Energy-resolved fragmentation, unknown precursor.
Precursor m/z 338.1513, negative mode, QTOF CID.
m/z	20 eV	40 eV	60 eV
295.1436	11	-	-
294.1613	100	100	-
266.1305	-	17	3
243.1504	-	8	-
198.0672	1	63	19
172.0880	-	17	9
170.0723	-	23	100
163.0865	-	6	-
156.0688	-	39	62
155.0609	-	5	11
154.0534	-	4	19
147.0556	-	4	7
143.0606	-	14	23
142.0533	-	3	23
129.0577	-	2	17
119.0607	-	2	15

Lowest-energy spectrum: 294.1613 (C18H20N3O-) on top. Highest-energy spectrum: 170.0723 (C10H8N3-) on top.
Adduct: [M-H]-
Fragments: 294.1613 C18H20N3O-, 266.1305 C16H16N3O-, 198.0672 C11H8N3O-, 172.0880 C10H10N3-, 170.0723 C10H8N3-, 155.0609 C10H7N2-, 154.0534 C10H6N2-, 143.0606 C9H7N2-
Formula: C19H21N3O3
Smiles: O=C(CC1=CCCCC1)NCc1cccc(-n2ccc(C(=O)O)n2)c1
Name: 1-(3-{[2-(cyclohex-1-en-1-yl)acetamido]methyl}phenyl)-1H-pyrazole-3-carboxylic acid
